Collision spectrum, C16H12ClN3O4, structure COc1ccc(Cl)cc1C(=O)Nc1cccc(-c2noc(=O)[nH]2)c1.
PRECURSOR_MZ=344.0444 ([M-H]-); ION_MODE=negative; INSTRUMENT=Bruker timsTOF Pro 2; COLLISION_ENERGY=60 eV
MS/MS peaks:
131.0492 (rel. int. 1000);
158.0362 (rel. int. 967);
111.0012 (rel. int. 904);
104.0361 (rel. int. 247);
115.0291 (rel. int. 202);
88.0181 (rel. int. 125);
124.9792 (rel. int. 119);
151.9898 (rel. int. 108);
118.0289 (rel. int. 79);
175.0388 (rel. int. 56);
117.0451 (rel. int. 39);
202.0247 (rel. int. 34)
